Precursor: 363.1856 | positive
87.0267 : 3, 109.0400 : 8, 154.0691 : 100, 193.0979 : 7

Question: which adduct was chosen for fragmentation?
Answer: [M+H]+
Question: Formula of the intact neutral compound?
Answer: C18H26N4O2S
Question: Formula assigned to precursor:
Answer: C18H27N4O2S+
Question: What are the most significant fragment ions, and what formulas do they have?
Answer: 193.0979 C10H13N2O2+; 154.0691 C8H12NS+; 109.0400 C5H5N2O+
Question: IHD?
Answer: 8
Question: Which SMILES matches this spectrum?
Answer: Cc1nc(C(C)(C)NC(=O)c2cnn(C3CCOCC3)c2C)sc1C
Question: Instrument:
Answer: Bruker timsTOF Pro 2
Question: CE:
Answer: 40 eV
Question: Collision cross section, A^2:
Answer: 195.9
